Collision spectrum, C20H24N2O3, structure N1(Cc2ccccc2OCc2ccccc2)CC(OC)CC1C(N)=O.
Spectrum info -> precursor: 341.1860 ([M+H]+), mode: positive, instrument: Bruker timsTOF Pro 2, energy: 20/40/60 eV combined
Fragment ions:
strong: 91.0552 [C7H7+] 197.0970 [C14H13O+] 341.1862 [C20H25N2O3+]
medium: 179.0864 [C14H11+] 296.1652 [C19H22NO2+]
weak: 100.0764 [C5H10NO+] 145.0979 [C6H13N2O2+] 169.1020 [C13H13+] 178.0786 [C14H10+]
